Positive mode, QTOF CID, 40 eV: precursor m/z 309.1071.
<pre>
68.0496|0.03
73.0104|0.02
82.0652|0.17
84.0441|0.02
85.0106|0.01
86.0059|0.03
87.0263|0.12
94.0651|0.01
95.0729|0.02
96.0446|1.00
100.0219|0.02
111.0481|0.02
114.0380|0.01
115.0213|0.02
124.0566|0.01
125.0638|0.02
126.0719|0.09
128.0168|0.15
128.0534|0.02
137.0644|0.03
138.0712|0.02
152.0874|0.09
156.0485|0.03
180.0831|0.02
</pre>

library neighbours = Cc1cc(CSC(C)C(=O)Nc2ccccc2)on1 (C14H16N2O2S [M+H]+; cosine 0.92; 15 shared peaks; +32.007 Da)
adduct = [M+H]+
neutral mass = 308.0995
formula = C15H17FN2O2S
fragments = 152.0874 C9H11FN+, 128.0168 C5H6NOS+, 126.0719 C7H9FN+, 96.0446 C5H6NO+, 87.0263 C4H7S+
smiles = Cc1cc(CSC(C)C(=O)Nc2ccc(C)c(F)c2)on1
